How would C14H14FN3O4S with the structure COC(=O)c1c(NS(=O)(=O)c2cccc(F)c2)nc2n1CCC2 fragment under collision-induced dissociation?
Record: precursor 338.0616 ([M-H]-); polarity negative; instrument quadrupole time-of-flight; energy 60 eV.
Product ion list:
#Mass Abundance Ion
95.030 22.3 C6H4F-
96.056 7.0 C4H6N3-
111.025 9.2
135.036 49.6
152.047 9.4 C6H6N3O2-
158.993 10.0 C6H4FO2S-
159.037 19.5
160.032 6.6
198.998 100.0
203.026 21.7
222.999 19.7 C9H4FN2O2S-
250.010 32.5 C10H5FN3O2S-
